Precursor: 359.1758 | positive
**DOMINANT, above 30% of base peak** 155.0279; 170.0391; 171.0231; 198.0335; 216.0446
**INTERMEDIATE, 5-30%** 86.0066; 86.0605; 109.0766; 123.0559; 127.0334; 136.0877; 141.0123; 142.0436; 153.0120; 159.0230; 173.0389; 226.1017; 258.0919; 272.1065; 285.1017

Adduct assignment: [M+H]+. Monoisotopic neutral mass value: 358.1675. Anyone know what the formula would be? C15H26N4O4S. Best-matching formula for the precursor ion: C15H27N4O4S+. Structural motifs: amide; sulfonamide; morpholine; pyrazole. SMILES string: CCC(C)NC(=O)Cn1nc(C)c(S(=O)(=O)N2CCOCC2)c1C. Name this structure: N-(butan-2-yl)-2-[3,5-dimethyl-4-(morpholine-4-sulfonyl)-1H-pyrazol-1-yl]acetamide. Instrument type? Bruker timsTOF Pro 2. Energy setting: 40 eV. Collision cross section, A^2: 189.4.
